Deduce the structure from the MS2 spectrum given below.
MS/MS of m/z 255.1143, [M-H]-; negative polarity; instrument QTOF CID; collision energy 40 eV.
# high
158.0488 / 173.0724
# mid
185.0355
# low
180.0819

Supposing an [M-H]- ion, M works out to 255.1143 + 1.0073 = 256.1216 Da.
Of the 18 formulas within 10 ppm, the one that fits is C15H16N2O2 (+1.6 ppm, RDBE 9).
Which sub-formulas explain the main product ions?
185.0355 C10H5N2O2-, loss of C5H10
173.0724 C10H9N2O-, loss of C5H6O
158.0488 C9H6N2O-, loss of C6H9O
Identification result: 2-methyl-N-(2-methyl-1-oxo-1,2-dihydroisoquinolin-5-yl)cyclopropane-1-carboxamide (C15H16N2O2) with SMILES CC1CC1C(=O)Nc1cccc2c(=O)n(C)ccc12.
